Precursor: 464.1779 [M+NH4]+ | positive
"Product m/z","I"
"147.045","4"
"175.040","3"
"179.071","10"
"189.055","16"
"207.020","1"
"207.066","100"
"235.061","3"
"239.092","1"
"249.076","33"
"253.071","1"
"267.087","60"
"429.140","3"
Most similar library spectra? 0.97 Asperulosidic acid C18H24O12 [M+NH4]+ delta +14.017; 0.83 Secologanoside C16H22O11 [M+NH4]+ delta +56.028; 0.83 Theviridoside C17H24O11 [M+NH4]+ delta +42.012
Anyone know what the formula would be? C19H26O12
Into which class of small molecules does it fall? Terpene glycosides
Can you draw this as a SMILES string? COC(=O)C1=COC(OC2OC(CO)C(O)C(O)C2O)C2C(COC(C)=O)=CC(O)C12
Putative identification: Daphylloside
Exam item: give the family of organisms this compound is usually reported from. Rubiaceae
Instrument: Orbitrap ID-X
Collision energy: NCE 15
